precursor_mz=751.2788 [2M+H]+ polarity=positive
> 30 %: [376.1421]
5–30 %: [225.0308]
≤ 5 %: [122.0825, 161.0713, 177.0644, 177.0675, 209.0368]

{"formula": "C17H21N5O3S", "smiles": "Cn1c(=O)n(C)c2cc(S(=O)(=O)NCC3CCn4ccnc4C3)ccc21", "instrument": "Bruker timsTOF Pro 2", "collision_energy": "60 eV", "ccs": "273.6"}
